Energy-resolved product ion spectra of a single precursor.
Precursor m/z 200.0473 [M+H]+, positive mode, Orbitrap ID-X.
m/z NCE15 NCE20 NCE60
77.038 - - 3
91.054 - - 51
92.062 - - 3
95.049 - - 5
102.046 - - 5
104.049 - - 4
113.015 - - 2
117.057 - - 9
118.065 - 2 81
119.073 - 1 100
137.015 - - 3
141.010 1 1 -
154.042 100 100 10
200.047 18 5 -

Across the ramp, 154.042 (C8H9ClN+) is the base peak at the low end and 119.073 (C8H9N+) at the high end.
Assign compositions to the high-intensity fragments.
154.042 C8H9ClN+, 119.073 C8H9N+, 118.065 C8H8N+, 91.054 C7H7+
Which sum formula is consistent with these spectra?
C9H10ClNO2
Enter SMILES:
NC(Cc1ccccc1Cl)C(=O)O
